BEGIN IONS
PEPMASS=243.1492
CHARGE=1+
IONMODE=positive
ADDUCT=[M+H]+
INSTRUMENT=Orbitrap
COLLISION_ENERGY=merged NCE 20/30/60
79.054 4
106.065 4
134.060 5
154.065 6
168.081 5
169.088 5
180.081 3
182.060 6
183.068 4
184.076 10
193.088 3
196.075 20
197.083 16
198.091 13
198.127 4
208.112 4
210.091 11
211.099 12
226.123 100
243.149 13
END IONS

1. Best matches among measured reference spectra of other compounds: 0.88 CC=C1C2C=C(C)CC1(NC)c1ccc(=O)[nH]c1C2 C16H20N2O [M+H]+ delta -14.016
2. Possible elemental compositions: C15H18N2O (0.0 ppm), C7H20ClFN6 (-1.1 ppm), C12H19FN2O2 (-4.7 ppm)
3. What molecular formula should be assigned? C15H18N2O
4. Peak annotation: 226.123 C15H16NO+, 197.083 C13H11NO+, 196.075 C13H10NO+
5. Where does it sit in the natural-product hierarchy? Alkaloids > Pseudoalkaloids
6. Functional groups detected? primary amine; pyridine
7. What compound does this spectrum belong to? Huperzine A
8. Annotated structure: CC=C1C2C=C(C)CC1(N)c1ccc(=O)[nH]c1C2
9. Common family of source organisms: Lycopodiaceae
